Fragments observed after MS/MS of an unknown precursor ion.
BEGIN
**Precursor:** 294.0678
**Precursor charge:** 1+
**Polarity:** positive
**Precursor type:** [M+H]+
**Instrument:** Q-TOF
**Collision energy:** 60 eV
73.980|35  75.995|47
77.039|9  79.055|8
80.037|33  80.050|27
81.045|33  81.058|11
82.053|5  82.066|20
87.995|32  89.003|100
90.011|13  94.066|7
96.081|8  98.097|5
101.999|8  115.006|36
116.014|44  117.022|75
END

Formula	C10H16ClN3O3S
Smiles	Cn1ncc(Cl)c1S(=O)(=O)N1CC(O)C(C)(C)C1
